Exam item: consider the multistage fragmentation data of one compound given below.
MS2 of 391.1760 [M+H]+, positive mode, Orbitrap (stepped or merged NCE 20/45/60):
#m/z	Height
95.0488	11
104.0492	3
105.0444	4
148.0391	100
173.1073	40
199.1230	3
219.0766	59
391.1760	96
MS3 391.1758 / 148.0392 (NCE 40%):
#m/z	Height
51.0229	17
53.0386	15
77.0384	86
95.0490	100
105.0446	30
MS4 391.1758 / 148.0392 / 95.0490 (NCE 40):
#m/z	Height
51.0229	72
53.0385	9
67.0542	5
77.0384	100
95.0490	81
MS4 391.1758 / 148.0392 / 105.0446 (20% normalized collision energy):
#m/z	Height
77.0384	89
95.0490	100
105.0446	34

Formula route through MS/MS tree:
C22H23N4O3+, minus C14H17N3O gives C8H6NO2+
Q: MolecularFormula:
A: C22H22N4O3
Q: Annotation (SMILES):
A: Cc1nn(CCNC(=O)Cn2c(=O)oc3ccccc32)c(C)c1-c1ccccc1
